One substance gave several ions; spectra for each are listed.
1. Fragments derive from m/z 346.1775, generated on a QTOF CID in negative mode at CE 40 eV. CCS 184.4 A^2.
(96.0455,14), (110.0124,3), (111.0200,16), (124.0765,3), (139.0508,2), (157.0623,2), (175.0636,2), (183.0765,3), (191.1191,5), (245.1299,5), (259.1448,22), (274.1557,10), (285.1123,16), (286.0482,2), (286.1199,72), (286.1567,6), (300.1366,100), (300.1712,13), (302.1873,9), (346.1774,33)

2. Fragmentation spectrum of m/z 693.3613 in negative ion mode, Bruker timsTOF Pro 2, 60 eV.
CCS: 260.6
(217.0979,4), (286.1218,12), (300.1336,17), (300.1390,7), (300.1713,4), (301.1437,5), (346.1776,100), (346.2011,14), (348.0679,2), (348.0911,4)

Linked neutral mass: 347.1848 from 346.1775 as [M-H]-; 347.1843 from 693.3613 as [2M-H]-
FORMULA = C18H25N3O4
FRAGMENTS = from the [M-H]- precursor, 300.1366 C16H18N3O3-, 286.1199 C15H16N3O3-, 259.1448 C15H19N2O2-, 111.0200 C4H3N2O2-, 96.0455 C5H6NO-
SMILES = COc1ccccc1N1CCC(NC(=O)C2CCC(C(=O)O)N2)CC1
